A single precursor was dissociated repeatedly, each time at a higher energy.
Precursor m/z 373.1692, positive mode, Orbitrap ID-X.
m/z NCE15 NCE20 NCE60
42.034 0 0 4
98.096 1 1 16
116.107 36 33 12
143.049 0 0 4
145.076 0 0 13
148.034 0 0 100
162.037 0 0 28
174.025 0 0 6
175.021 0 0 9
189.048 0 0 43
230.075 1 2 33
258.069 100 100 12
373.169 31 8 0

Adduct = [M+H]+
Fragments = 258.069 C13H12N3OS+, 230.075 C12H12N3S+, 116.107 C6H14NO+, 98.096 C6H12N+
Formula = C19H24N4O2S
Smiles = CC1CN(C(c2cccc(C)c2)c2sc3nc(C)nn3c2O)CC(C)O1
